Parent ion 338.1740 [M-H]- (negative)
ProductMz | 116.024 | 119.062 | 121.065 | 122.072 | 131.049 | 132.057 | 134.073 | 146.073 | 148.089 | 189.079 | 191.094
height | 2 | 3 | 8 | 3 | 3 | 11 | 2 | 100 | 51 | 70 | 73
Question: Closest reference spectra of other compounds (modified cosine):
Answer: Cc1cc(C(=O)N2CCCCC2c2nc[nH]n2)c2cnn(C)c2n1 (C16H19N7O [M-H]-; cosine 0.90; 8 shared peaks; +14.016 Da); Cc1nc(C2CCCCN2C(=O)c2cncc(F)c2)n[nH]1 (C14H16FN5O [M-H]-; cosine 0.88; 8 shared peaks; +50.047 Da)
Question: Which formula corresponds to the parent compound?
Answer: C17H21N7O
Question: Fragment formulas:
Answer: 191.094 C9H11N4O-, 189.079 C9H9N4O-, 148.089 C8H10N3-, 146.073 C8H8N3-, 132.057 C7H6N3-, 119.062 C7H7N2-
Question: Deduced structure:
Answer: Cc1cc(C(=O)N2CCCCC2c2n[nH]c(C)n2)c2cnn(C)c2n1
Question: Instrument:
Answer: Bruker timsTOF Pro 2
Question: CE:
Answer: 40 eV
Question: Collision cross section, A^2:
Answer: 186.0
